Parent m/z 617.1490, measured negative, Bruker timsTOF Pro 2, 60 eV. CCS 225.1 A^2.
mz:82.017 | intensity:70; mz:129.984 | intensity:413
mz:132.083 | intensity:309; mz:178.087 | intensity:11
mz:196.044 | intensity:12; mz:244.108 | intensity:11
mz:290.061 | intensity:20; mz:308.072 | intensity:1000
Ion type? [2M-H]-. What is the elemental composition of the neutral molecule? C13H15N3O4S. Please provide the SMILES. CC(Cc1ccc(NS(=O)(=O)c2c[nH]cn2)cc1)C(=O)O.
